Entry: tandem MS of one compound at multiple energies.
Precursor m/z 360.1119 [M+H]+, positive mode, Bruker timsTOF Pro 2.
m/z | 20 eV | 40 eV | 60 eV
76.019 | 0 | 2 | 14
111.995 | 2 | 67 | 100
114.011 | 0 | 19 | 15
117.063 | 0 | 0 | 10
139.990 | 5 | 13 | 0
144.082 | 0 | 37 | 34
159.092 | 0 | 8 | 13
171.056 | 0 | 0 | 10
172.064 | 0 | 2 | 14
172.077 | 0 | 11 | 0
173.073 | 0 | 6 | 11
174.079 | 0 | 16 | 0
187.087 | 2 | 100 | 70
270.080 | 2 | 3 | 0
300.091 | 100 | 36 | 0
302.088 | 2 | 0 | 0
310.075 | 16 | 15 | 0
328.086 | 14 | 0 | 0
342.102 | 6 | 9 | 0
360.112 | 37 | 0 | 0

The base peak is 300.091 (C16H15ClN3O+) when the collision energy is low and 111.995 (C5H3ClN+) when it is high.
1. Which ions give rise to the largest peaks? 328.086 C17H15ClN3O2+, 310.075 C17H13ClN3O+, 300.091 C16H15ClN3O+, 187.087 C11H11N2O+, 172.077 C11H10NO+, 159.092 C10H11N2+, 144.082 C10H10N+, 139.990 C6H3ClNO+
2. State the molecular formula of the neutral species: C18H18ClN3O3
3. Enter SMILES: COCC(=O)N1CCCc2ccc(NC(=O)c3cc(Cl)ccn3)cc21
